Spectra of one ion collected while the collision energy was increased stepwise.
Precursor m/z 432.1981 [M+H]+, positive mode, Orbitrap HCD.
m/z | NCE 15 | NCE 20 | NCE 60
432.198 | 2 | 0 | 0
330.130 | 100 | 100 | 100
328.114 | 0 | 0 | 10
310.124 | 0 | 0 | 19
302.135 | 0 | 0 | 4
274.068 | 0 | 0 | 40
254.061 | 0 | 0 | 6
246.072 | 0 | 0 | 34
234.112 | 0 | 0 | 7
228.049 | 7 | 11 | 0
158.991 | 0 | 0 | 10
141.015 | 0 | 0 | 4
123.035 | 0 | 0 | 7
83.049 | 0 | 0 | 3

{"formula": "C24H27F2NO4", "smiles": "CC1=C(C(=O)OCC2CCCO2)C(c2ccc(F)c(F)c2)C2=C(CC(C)(C)CC2=O)N1"}
